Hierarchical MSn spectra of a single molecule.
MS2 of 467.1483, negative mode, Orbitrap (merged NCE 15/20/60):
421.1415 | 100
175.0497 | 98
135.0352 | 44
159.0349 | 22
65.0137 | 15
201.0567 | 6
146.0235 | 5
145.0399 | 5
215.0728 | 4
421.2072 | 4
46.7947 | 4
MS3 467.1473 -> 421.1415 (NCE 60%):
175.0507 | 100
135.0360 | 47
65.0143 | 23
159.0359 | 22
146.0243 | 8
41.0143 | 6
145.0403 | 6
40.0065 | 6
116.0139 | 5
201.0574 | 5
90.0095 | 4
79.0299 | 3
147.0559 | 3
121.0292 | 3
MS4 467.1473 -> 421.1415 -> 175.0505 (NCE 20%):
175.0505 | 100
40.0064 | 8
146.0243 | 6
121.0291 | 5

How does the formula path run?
C22H20FN6O5- -(CH2O2)-> C21H18FN6O3-
Q: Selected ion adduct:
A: [M+HCOO]-
Q: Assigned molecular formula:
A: C21H19FN6O3
Q: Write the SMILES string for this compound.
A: C1Oc2ccc(CNc3nc(NCCO)c4cnn(-c5ccc(F)cc5)c4n3)cc2O1
